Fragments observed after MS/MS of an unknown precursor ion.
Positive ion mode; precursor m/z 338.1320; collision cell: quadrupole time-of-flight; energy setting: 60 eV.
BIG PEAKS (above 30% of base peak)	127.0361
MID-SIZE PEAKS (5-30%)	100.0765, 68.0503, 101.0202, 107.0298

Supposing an [M+H]+ ion, M works out to 338.1320 - 1.0073 = 337.1247 Da.
formula_candidates=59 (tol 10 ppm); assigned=C16H17F2N3O3; error=+2.7 ppm; rdbe=9
Fragment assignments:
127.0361 C7H5F2+, loss of C9H13N3O3
100.0765 C5H10NO+, loss of C11H8F2N2O2
68.0503 C4H6N+, loss of C12H12F2N2O3
Candidate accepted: COC1CC(c2nc(C)no2)N(C(=O)Cc2cc(F)ccc2F)C1, C16H17F2N3O3.
Stereochemistry: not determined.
